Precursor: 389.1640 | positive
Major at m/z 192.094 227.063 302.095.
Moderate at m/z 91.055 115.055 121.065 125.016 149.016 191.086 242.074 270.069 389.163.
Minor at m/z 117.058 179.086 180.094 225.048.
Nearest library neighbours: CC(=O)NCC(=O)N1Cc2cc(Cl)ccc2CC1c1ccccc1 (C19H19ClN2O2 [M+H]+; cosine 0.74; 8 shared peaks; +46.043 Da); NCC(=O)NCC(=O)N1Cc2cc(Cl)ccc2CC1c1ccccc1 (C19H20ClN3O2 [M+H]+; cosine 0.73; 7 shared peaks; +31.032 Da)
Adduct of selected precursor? [M+H]+
Monoisotopic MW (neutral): 388.1554
Which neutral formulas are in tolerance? C16H28ClF3N2OS (+1.1 ppm), C15H27ClF2N2O5 (-2.4 ppm), C21H25ClN2O3 (+3.5 ppm); 116 CHNOPSFCl formulas within 10 ppm
State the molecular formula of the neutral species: C21H25ClN2O3
Best-matching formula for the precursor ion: C21H26ClN2O3+
Annotate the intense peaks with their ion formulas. 302.095 C17H17ClNO2+, 270.069 C16H13ClNO+, 121.065 C8H9O+
Substructure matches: amide, methoxy, tertiary amine, benzene ring, morpholine, aryl chloride
Structural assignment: COC(C(=O)NCC(c1ccc(Cl)cc1)N1CCOCC1)c1ccccc1
Which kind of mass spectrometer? Bruker timsTOF Pro 2
Energy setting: 20/40/60 eV combined
CCS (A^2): 191.6
